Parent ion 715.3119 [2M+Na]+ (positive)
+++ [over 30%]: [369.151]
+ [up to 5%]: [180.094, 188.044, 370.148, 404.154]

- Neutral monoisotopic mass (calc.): 346.1605
- Candidate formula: C18H20F2N4O
- Connectivity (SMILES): C(=O)(c1ccccc1F)N(C)CC1CC(F)CN1Cc1cncnc1
- MS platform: Bruker timsTOF Pro 2
- Collision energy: 20/40/60 eV combined
